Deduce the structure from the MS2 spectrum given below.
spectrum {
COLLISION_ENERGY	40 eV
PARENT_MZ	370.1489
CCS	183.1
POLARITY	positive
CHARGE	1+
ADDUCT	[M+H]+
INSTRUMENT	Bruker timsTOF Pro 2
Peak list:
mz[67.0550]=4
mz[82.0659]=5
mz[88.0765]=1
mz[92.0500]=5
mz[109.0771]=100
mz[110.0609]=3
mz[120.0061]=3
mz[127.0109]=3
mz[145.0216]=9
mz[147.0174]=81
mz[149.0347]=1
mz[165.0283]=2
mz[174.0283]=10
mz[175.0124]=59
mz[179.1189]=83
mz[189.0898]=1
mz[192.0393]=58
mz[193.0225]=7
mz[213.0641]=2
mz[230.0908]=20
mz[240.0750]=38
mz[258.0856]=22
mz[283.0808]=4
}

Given [M+H]+, one obtains M = 370.1489 - 1.0073 = 369.1416 Da.
A 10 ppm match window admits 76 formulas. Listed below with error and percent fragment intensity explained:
C16H18F3N5O2 +1.0 ppm, 100%
C13H19F4N5O3 -2.1 ppm, 100%
C12H20N9O3P -2.8 ppm, 100%
C14H23N7OS2 +2.9 ppm, 100%
C13H20ClN9O2 -3.3 ppm, 100%
Fragment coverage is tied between C16H18F3N5O2 and C13H19F4N5O3; the assignment is C16H18F3N5O2 (+1.0 ppm, RDBE 9).
MS2 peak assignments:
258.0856 C11H11F3N3O+, loss of C5H8N2O
240.0750 C11H9F3N3+, loss of C5H10N2O2
230.0908 C10H11F3N3+, loss of C6H8N2O2
192.0393 C6H5F3N3O+, loss of C10H14N2O
175.0124 C6H2F3N2O+, loss of C10H17N3O
174.0283 C6H3F3N3+, loss of C10H16N2O2
147.0174 C5H2F3N2+, loss of C11H17N3O2
92.0500 C6H6N+, loss of C10H13F3N4O2
82.0659 C5H8N+, loss of C11H11F3N4O2
Our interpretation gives N-{1-[5-(propan-2-yl)-1,2,4-oxadiazol-3-yl]cyclopentyl}-6-(trifluoromethyl)pyrazine-2-carboxamide (C16H18F3N5O2): CC(C)c1nc(C2(NC(=O)c3cncc(C(F)(F)F)n3)CCCC2)no1
